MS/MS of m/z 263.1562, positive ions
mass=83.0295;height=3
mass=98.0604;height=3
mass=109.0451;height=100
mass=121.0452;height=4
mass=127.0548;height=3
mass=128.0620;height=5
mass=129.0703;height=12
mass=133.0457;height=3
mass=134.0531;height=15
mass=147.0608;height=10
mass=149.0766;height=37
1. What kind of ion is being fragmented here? [M+H]+
2. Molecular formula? C15H19FN2O
3. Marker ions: 109.0451 = fluorobenzyl
4. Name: 1-{[2-(4-fluorophenyl)cyclopropyl]methyl}pyrrolidine-3-carboxamide
5. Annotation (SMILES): NC(=O)C1CCN(CC2CC2c2ccc(F)cc2)C1
6. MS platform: Bruker timsTOF Pro 2
7. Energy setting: 40 eV
8. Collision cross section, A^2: 163.4
